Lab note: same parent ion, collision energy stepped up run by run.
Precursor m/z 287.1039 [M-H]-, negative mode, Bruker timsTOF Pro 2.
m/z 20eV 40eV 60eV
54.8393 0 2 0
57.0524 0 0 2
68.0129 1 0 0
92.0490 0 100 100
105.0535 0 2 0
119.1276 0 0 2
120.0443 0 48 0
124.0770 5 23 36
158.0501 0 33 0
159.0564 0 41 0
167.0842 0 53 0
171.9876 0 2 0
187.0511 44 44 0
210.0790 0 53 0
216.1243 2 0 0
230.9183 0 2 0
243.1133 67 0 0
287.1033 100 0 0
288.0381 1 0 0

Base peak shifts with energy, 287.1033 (C15H15N2O4-) first, then 92.0490 (C6H6N-) at the top of the ramp.
Question: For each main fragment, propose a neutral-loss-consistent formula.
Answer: 243.1133 C14H15N2O2-; 187.0511 C10H7N2O2-; 159.0564 C9H7N2O-; 124.0770 C7H10NO-; 120.0443 C7H6NO-; 92.0490 C6H6N-
Question: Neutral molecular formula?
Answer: C15H16N2O4
Question: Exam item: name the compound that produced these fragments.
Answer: 3-(2-tert-butyl-1,3-oxazole-4-amido)benzoic acid
Question: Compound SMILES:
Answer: CC(C)(C)c1nc(C(=O)Nc2cccc(C(=O)O)c2)co1
